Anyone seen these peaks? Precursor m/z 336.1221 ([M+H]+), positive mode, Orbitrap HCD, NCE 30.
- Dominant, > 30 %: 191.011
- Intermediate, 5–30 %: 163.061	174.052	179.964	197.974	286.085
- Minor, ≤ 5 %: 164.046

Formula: C15H17F4NO3
Name: 1-[2-fluoro-5-(trifluoromethyl)benzoyl]-4-(methoxymethyl)piperidin-4-ol
Smiles: COCC1(O)CCN(C(=O)c2cc(C(F)(F)F)ccc2F)CC1
